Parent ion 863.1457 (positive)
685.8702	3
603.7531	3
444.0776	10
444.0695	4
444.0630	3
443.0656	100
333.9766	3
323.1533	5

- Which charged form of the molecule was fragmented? [2M+Na]+
- Candidate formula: C22H16N2O5S
- What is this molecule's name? 1-(3-ethoxy-4-hydroxyphenyl)-2-(1,3-thiazol-2-yl)-1H,2H,3H,9H-chromeno[2,3-c]pyrrole-3,9-dione
- Write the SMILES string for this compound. c1(O)ccc(C2c3c(oc4ccccc4c3=O)C(=O)N2c2nccs2)cc1OCC
- Which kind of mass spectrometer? Bruker timsTOF Pro 2
- CE: 60 eV
- CCS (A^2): 281.4
